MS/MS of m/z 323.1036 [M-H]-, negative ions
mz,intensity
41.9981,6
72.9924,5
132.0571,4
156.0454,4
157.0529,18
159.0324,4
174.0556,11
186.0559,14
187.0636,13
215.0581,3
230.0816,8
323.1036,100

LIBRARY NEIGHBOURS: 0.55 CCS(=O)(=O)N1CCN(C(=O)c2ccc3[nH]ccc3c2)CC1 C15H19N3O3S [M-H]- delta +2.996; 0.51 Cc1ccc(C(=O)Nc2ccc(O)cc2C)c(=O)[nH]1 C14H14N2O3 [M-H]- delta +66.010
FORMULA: C18H16N2O4
FRAGMENTS: 174.0556 C10H8NO2-, 157.0529 C10H7NO-, 41.9981 CNO-
SMILES: COc1ccc(C2(C(=O)Nc3cc(-c4ccco4)no3)CC2)cc1
NAME: N-[3-(FURAN-2-YL)-1,2-OXAZOL-5-YL]-1-(4-METHOXYPHENYL)CYCLOPROPANE-1-CARBOXAMIDE
INSTRUMENT: Orbitrap ID-X, MSn scans merged into one pseudo-MS2
COLLISION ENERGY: NCE 20/40/45/60 merged
